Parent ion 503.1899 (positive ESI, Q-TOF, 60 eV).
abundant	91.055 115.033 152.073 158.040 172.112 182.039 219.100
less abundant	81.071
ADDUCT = [2M+Na]+
FORMULA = C13H12N4O
FRAGMENTS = 91.055 C7H7+; 81.071 C6H9+
GROUPS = methoxy; aniline nitrogen; nitrile; benzene ring
SMILES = COCc1cccc(Nc2cncc(C#N)n2)c1
NAME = 6-{[3-(methoxymethyl)phenyl]amino}pyrazine-2-carbonitrile
